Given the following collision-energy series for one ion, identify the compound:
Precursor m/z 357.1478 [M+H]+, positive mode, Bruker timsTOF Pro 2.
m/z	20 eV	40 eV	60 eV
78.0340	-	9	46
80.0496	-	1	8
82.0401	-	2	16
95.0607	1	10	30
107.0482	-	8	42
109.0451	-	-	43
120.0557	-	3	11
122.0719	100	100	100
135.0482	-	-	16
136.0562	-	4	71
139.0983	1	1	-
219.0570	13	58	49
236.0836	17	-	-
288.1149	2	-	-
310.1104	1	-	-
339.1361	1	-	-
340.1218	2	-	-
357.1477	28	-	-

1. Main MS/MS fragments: 236.0836 C11H11FN3O2+; 219.0570 C11H8FN2O2+; 120.0557 C6H6N3+; 109.0451 C7H6F+; 82.0401 C3H4N3+; 78.0340 C5H4N+
2. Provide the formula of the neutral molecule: C17H17FN6O2
3. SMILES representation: Cc1cc(F)ccc1-n1cc(O)c(C(=O)NC2(c3nnc[nH]3)CCC2)n1
